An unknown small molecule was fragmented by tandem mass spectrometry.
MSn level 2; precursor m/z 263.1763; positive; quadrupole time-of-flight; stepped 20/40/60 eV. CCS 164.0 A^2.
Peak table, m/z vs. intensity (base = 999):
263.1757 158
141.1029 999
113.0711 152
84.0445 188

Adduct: [M+H]+
Neutral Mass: 262.1681
Precursor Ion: C15H23N2O2+
Fragments: 141.1029 C7H13N2O+, 113.0711 C5H9N2O+, 84.0445 C4H6NO+
Formula: C15H22N2O2
Rdbe: 6
Groups: urea, benzene ring
Smiles: Cc1cccc(C)c1OCC(C)NC(=O)N1CCC1
